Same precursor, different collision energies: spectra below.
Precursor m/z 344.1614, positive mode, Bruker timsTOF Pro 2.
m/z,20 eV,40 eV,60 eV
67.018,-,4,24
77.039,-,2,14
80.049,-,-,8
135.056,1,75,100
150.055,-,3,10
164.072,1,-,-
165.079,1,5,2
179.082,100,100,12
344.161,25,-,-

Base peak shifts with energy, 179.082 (C9H11N2O2+) first, then 135.056 (C7H7N2O+) at the top of the ramp.
Question: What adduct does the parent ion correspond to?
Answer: [M+H]+
Question: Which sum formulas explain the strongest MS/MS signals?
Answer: 179.082 C9H11N2O2+; 150.055 C8H8NO2+; 135.056 C7H7N2O+; 77.039 C6H5+
Question: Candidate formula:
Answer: C18H21N3O4
Question: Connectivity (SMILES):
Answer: C1(C)OC(C)Cc2c(C(=O)N3CCOc4cc(OC)ccc43)n[nH]c21
